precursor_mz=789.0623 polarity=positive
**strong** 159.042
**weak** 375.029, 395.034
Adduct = [2M+H]+
Neutral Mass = 394.0269
Formula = C14H13F3N2O4S2
Instrument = Bruker timsTOF Pro 2
Collision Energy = 40 eV
Ccs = 236.9
